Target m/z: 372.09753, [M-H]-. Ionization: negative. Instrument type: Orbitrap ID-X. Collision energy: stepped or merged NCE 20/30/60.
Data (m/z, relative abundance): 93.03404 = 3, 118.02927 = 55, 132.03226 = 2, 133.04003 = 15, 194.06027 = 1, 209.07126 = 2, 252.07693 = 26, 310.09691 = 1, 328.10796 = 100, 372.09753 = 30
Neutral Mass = 373.1063
Precursor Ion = C21H14N3O4-
Fragments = 328.10796 C20H14N3O2-, 252.07693 C14H10N3O2-
Neutral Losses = CO2 (carbon dioxide) to 328.10796
Formula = C21H15N3O4
Rdbe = 16
Class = Organoheterocyclic compounds > Azoles > Triazoles
Groups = carboxylic acid; phenol; benzene ring
Name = Deferasirox
Smiles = O=C(O)c1ccc(-n2nc(-c3ccccc3O)nc2-c2ccccc2O)cc1
